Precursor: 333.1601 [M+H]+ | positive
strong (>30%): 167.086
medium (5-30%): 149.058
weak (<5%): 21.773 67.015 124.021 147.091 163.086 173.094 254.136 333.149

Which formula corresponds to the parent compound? C21H20N2O2. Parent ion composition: C21H21N2O2+. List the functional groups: amide; benzene ring; pyridine. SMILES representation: Cc1cccc(NC(=O)COC(c2ccccc2)c2ccccc2)n1. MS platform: Bruker timsTOF Pro 2. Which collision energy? 20 eV. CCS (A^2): 174.3.
